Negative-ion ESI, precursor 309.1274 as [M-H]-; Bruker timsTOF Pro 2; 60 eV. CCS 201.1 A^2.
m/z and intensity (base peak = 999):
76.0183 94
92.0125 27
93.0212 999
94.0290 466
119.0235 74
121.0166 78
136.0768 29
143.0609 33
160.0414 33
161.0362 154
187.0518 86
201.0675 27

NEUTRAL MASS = 310.1329
PRECURSOR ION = C15H18FN2O4-
FRAGMENTS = 187.0518 C10H7N2O2-; 94.0290 C5H4NO-; 76.0183 C5H2N-
FORMULA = C15H19FN2O4
RDBE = 7
SMILES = CC(C)Oc1ccc(C(=O)N2CC(F)CC2CC(=O)O)cn1
